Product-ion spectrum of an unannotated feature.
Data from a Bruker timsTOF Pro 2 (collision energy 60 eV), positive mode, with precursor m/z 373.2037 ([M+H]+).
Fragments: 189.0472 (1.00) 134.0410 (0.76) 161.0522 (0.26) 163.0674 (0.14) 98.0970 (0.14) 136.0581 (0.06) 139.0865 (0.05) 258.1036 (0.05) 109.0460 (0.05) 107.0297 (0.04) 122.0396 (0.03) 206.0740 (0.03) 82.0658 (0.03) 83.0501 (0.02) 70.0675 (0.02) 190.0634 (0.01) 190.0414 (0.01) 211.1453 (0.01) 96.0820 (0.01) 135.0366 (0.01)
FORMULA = C20H25FN4O2
SMILES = O=C(NC1CCN(CC2CCOC2)CC1)c1cncn1-c1ccc(F)cc1
